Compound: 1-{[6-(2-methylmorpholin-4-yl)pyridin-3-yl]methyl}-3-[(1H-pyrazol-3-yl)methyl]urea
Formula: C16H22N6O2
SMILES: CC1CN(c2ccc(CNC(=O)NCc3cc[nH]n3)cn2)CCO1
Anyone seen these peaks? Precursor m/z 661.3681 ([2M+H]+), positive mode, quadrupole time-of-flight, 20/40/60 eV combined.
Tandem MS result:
179.119  0.06 / 191.118  1.00 / 234.124  0.06 /
331.187  0.65
